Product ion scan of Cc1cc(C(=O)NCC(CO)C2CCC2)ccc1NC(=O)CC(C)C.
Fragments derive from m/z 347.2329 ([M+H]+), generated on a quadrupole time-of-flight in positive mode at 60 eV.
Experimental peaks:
77.039	9	C6H5+
79.055	12	C6H7+
106.066	54	C7H8N+
134.061	100	C8H8NO+
135.045	3
CCS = 197.5
